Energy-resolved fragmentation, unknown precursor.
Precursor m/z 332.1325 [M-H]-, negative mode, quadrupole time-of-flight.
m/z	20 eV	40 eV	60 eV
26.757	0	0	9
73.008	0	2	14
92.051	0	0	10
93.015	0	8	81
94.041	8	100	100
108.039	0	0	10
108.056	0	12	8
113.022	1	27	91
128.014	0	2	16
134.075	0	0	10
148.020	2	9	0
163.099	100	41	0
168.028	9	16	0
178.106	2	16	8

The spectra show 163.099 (C8H11N4-) as the strongest signal at low energy, with 94.041 (C4H4N3-) taking its place at high energy.
FRAGMENTS	168.028 C8H4F2NO-; 163.099 C8H11N4-; 128.014 C8H2NO-; 113.022 C6H3F2-; 108.056 C5H6N3-; 94.041 C4H4N3-; 93.015 C6H2F-; 73.008 C6H-
FORMULA	C16H17F2N5O
SMILES	O=C(NCc1cc(F)ccc1F)N1CCN(c2cccnn2)CC1
